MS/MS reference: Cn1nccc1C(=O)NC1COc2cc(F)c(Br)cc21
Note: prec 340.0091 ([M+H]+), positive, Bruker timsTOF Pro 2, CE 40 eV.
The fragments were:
above 30% of base peak at m/z 83.061 [C4H7N2+] 126.067 [C5H8N3O+].
5-30% at m/z 94.040 [C4H4N3+] 109.041.
below 5% at m/z 136.032 165.092.
CCS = 176.1
